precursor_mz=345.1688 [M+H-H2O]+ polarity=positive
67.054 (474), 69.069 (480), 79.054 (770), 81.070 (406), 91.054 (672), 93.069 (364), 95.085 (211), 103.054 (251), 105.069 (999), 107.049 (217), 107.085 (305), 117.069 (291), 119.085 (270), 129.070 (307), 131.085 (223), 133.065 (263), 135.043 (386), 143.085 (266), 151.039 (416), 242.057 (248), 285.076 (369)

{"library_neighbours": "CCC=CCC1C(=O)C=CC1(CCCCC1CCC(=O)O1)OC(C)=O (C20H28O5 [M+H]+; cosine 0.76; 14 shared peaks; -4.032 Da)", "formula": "C20H26O6", "class": "Lipids and lipid-like molecules > Prenol lipids", "smiles": "C=C1C(=O)C23C(=O)OC4CCC(C)(C)C5C(O)OCC45C2CCC1C3O", "name": "Enmein, 13-deoxy-19-hydroxy-, (19R)-", "instrument": "Orbitrap ID-X", "collision_energy": "60% (normalized)"}
